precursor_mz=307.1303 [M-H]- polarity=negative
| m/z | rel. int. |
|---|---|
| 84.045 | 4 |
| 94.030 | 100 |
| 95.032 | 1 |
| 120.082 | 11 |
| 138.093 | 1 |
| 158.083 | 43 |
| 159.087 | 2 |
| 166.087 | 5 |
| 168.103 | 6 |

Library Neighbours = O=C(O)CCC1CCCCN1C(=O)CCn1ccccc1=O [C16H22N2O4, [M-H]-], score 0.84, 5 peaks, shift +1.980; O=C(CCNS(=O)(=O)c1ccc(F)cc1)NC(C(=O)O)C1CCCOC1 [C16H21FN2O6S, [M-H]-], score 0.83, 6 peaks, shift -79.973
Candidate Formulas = C15H20N2O5 (+1.2 ppm), C18H19F3O (-4.0 ppm), C15H21ClN4O (-9.1 ppm); 34 CHNOPSFCl formulas within 10 ppm
Formula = C15H20N2O5
Rdbe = 7
Smiles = O=C(O)CN(C(=O)CCn1ccccc1=O)C1CCOCC1
Instrument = Bruker timsTOF Pro 2
Collision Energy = 40 eV
Ccs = 173.2
